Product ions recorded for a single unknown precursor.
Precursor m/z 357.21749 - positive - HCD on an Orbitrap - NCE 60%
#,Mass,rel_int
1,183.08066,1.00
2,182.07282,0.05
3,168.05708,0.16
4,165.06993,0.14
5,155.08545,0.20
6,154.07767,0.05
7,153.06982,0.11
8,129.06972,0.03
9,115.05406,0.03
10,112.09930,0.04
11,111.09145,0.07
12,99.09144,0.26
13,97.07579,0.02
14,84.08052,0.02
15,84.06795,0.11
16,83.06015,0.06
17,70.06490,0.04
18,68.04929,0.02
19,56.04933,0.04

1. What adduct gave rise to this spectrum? [M+H]+
2. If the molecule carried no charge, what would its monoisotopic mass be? 356.2100
3. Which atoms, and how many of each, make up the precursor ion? C21H29N2O3+
4. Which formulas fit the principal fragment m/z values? 183.08066 C13H11O+; 168.05708 C12H8O+; 165.06993 C13H9+; 155.08545 C12H11+; 153.06982 C12H9+; 111.09145 C6H11N2+; 99.09144 C5H11N2+; 84.06795 C4H8N2+
5. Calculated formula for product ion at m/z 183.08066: C13H11O+
6. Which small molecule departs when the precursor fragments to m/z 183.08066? C8H18N2O2
7. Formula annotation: C21H28N2O3
8. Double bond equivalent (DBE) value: 9
9. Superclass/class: Diphenylethers
10. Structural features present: alcohol, tertiary amine, benzene ring, piperazine
11. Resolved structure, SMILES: OCCOCCN1CCN(Cc2cccc(Oc3ccccc3)c2)CC1
